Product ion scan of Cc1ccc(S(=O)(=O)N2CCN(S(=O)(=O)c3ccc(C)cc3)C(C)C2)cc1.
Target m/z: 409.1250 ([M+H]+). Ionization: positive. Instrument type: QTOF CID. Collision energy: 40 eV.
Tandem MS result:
{"msms": [[70.0656, 0.32, "C4H8N+"], [91.0549, 0.88, "C7H7+"], [97.0769, 0.36, "C5H9N2+"], [98.0848, 0.17, "C5H10N2+"], [99.0925, 1.00, "C5H11N2+"], [139.0224, 0.08, "C7H7OS+"], [155.0168, 0.19, "C7H7O2S+"]]}
